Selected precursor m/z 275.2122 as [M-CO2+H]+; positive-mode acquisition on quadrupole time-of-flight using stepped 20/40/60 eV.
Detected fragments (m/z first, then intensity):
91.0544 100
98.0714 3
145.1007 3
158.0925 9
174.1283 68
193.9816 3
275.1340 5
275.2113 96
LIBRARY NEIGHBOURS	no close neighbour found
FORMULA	C18H26N2O3
PRECURSOR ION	C17H27N2O+
FRAGMENTS	174.1283 C12H16N+, 98.0714 C6H10O+, 91.0544 C7H7+
DIAGNOSTIC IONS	91.0544 = benzyl/tropylium
NAME	1-[2-hydroxy-3-(6-methoxy-2,3,4,5-tetrahydro-1H-3-benzazepin-3-yl)propyl]pyrrolidin-2-one
SMILES	COc1cccc2c1CCN(CC(O)CN1CCCC1=O)CC2
